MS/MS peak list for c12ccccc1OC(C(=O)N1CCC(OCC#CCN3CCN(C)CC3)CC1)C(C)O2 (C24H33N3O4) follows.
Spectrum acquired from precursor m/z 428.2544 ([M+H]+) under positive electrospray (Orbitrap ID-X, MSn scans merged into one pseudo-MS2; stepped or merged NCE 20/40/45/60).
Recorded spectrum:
big peaks | 428.2544 [C24H34N3O4+]
mid-size peaks | 42.0338 [C2H4N+] / 58.0648 [C3H8N+] / 70.0649 [C4H8N+] / 81.0333 [C5H5O+] / 84.0804 [C5H10N+] / 109.0283 [C6H5O2+] / 113.1070 [C6H13N2+] / 133.0759 [C8H9N2+] / 149.0595 [C9H9O2+] / 149.0709 [C8H9N2O+] / 161.0709 / 189.0657 / 237.0804
small peaks | 57.0334 [C3H5O+] / 82.0524 [C4H6N2+] / 104.0493 [C7H6N+] / 131.0603 [C8H7N2+] / 159.0413 / 265.0751
